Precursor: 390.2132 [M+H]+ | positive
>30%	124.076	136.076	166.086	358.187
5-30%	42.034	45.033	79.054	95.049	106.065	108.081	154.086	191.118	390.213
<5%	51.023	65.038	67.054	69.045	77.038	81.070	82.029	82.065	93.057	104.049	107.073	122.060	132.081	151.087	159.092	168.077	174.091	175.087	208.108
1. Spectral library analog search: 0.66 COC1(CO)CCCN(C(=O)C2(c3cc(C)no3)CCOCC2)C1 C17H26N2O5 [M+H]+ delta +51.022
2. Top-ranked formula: C19H27N5O4
3. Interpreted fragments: 358.187 C18H24N5O3+, 166.086 C9H12NO2+, 154.086 C8H12NO2+, 136.076 C8H10NO+, 124.076 C7H10NO+
4. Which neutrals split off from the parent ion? CH4O (methanol) to 358.187
5. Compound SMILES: COCc1cnc(OC)c(CNC2CCN(c3cc(=O)n(C)c(=O)n3C)C2)c1
6. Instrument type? Orbitrap ID-X, MSn scans merged into one pseudo-MS2
7. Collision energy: stepped or merged NCE 15/20/40/60
